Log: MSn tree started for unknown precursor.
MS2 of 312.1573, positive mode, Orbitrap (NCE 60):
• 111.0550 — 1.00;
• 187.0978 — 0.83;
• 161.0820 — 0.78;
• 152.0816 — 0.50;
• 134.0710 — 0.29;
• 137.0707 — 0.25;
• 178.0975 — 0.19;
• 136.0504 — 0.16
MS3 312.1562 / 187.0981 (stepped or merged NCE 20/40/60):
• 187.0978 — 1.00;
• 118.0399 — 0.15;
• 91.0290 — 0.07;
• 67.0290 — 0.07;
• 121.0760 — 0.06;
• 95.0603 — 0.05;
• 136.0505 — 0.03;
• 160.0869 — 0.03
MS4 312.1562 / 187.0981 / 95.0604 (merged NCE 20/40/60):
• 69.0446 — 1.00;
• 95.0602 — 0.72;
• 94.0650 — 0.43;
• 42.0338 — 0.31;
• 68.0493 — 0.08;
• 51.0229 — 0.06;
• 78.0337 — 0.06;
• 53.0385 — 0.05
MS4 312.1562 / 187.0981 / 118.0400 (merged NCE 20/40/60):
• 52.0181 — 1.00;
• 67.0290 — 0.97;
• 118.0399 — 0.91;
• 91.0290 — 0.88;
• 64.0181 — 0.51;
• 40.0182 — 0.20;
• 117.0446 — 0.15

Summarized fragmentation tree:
C15H18N7O+, minus C5H7N3O gives C10H11N4+, minus C4H7N gives C6H4N3+
Name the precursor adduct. [M+H]+. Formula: C15H17N7O. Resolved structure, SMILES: COc1cc(N2CCN(c3ccn4nccc4n3)CC2)ncn1.
